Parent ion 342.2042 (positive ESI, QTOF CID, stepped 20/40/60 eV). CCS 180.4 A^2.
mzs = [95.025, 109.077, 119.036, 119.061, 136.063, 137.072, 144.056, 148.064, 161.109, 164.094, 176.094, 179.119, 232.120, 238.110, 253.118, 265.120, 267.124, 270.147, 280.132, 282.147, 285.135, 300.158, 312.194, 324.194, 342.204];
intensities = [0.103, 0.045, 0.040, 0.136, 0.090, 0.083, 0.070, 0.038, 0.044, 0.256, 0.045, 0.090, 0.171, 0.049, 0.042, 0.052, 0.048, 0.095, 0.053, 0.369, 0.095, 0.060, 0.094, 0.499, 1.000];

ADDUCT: [M+H]+
NEUTRAL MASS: 341.1964
FORMULA: C17H23N7O
PRECURSOR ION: C17H24N7O+
FRAGMENTS: 324.194 C17H22N7+, 282.147 C14H16N7+, 232.120 C11H14N5O+, 164.094 C7H10N5+, 119.061 C7H7N2+
SMILES: CCn1cnc2c(NC3CCOC3c3ccnn3C(C)C)ncnc21
